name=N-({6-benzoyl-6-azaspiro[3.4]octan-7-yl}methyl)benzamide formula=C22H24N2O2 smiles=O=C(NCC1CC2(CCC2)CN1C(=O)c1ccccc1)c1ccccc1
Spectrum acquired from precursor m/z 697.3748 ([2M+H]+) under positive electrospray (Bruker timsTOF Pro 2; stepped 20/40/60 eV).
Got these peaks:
strong (>30%): 227.156 349.191
medium (5-30%): 105.034 124.111 228.138
